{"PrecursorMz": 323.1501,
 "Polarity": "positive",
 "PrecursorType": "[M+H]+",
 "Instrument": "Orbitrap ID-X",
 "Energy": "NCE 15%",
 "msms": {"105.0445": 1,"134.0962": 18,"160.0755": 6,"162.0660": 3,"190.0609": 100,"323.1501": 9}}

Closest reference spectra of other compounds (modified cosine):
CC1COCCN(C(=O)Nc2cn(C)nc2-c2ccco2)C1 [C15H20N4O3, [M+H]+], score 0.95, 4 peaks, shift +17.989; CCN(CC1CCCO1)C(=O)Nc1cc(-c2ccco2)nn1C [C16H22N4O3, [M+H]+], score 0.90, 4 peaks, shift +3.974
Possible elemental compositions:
C18H18N4O2 (-0.5 ppm), C9H20FN8O2P (-0.8 ppm), C12H24Cl2N6 (-3.5 ppm); 21 CHNOPSFCl formulas within 5 ppm
Chemical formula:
C18H18N4O2
Main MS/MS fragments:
190.0609 C9H8N3O2+; 160.0755 C10H10NO+; 134.0962 C9H12N+
Proposed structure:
C(=O)(c1cccn1Cc1noc(C)n1)N1c2ccccc2CC1C
Compound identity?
2-METHYL-1-{1-[(5-METHYL-1,2,4-OXADIAZOL-3-YL)METHYL]-1H-PYRROLE-2-CARBONYL}-2,3-DIHYDRO-1H-INDOLE
